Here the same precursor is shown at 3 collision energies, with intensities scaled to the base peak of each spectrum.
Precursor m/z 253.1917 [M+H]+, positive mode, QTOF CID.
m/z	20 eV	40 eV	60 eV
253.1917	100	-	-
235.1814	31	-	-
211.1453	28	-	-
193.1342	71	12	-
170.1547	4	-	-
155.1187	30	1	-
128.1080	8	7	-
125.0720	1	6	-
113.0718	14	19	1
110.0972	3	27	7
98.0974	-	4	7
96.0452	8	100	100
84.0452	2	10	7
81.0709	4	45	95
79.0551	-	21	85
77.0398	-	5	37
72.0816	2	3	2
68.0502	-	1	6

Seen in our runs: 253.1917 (C14H25N2O2+) tops the low-energy scan, 96.0452 (C5H6NO+) tops the high-energy scan.
1. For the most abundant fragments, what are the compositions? 235.1814 C14H23N2O+; 211.1453 C11H19N2O2+; 193.1342 C11H17N2O+; 155.1187 C8H15N2O+; 113.0718 C5H9N2O+; 110.0972 C7H12N+; 96.0452 C5H6NO+; 84.0452 C4H6NO+
2. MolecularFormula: C14H24N2O2
3. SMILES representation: Cc1cc(CN(C(C)C)C2CCCCC2O)on1
